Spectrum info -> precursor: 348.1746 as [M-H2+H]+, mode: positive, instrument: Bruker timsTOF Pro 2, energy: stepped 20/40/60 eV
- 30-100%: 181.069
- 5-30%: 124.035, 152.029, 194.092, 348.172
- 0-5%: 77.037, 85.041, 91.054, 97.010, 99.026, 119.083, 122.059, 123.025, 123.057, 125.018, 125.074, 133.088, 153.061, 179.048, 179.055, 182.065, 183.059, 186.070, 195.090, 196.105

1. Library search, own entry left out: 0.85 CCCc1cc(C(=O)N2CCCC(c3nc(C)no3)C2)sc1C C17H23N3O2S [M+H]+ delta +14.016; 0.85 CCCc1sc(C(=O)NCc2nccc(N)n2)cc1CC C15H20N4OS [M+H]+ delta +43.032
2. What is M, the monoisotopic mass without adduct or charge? 349.1824
3. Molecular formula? C18H27N3O2S
4. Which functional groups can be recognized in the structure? amide, urea, piperidine, thiophene
5. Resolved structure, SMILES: c1(CC)cc(C(=O)N2CCC(N3CCNC3=O)CC2)sc1CCC
